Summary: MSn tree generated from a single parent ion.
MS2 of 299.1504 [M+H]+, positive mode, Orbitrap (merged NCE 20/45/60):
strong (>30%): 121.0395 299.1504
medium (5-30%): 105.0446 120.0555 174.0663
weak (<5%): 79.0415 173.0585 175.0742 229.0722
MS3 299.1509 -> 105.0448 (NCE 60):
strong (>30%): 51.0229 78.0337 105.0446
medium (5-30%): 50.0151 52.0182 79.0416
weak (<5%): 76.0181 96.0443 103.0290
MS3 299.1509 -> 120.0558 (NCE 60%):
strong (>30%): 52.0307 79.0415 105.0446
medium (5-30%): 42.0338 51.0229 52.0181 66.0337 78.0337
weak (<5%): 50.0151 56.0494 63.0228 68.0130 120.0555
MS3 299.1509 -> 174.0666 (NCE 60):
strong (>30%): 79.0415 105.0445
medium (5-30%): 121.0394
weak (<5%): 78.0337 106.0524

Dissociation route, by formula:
C16H19N4O2+ -(C10H13NO2)-> C6H6N3+
C16H19N4O2+ -(C7H11NO)-> C9H8N3O+
{"formula": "C16H18N4O2", "smiles": "O=C1NCCC1(c1nc(-c2ccncc2)no1)C1CCCC1"}
